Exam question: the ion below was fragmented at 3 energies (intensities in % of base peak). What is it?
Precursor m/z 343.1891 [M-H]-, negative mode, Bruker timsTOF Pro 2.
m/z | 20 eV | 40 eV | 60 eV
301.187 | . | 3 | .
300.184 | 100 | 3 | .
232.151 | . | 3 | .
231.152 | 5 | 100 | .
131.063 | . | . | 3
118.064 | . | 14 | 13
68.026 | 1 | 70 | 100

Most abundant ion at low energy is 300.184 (C16H22N5O-); at high energy it is 68.026 (C2H2N3-).
FRAGMENTS	300.184 C16H22N5O-; 68.026 C2H2N3-
FORMULA	C17H24N6O2
SMILES	CC(C)CC(NC(N)=O)C(=O)NCc1ccc(Cn2cncn2)cc1
